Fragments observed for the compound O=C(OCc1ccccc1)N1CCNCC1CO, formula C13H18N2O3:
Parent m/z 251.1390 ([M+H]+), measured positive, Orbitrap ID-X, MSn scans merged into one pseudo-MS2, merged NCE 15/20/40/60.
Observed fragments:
>30%	65.038 [C5H5+],91.054 [C7H7+],207.149 [C12H19N2O+]
5-30%	251.139 [C13H19N2O3+]
<5%	51.023 [C4H3+],63.023,85.076 [C4H9N2+],99.092 [C5H11N2+],115.086 [C5H11N2O+]
